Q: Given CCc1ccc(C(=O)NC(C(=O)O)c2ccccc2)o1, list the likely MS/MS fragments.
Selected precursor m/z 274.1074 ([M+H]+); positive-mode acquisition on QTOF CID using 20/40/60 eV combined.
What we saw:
123.045=100%
228.103=12%
106.066=9%
140.070=7%
79.055=5%
135.044=4%
65.039=4%
67.056=3%
77.038=2%
CCS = 161.2
